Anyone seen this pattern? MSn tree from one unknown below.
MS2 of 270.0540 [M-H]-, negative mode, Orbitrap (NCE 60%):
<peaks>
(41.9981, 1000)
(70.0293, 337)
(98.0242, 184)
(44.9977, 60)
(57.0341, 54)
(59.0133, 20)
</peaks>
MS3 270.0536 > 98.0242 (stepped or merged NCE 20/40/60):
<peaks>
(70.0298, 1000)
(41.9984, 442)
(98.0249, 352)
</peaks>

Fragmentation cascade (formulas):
C12H13ClNO4- -(C8H9ClO2)-> C4H4NO2-
formula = C12H14ClNO4
smiles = Cc1ccc(C(=O)NCC(C)(O)C(=O)O)cc1Cl
